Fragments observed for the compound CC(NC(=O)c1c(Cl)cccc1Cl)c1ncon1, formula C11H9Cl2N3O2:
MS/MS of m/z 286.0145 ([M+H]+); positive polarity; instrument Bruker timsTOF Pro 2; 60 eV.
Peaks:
<peaks>
  108.9841	100 = C6H2Cl+
  144.9609	70 = C6H3Cl2+
  74.0145	16 = C6H2+
</peaks>
CCS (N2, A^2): 153.7
